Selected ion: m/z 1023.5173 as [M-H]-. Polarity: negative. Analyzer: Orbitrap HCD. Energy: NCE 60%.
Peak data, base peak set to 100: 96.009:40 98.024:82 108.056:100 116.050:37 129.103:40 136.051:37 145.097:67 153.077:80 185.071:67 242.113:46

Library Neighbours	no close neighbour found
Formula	C50H68N14O10
Fragments	116.050 C8H6N-
Class	Amino acids, peptides, and analogues
Smiles	CCCCC(NC(C)=O)C(=O)NC1CC(=O)NCCCCC(C(=O)O)NC(=O)C(Cc2c[nH]c3ccccc23)NC(=O)C(CCCN=C(N)N)NC(=O)C(Cc2ccccc2)NC(=O)C(Cc2cnc[nH]2)NC1=O
Name	Bremelanotide
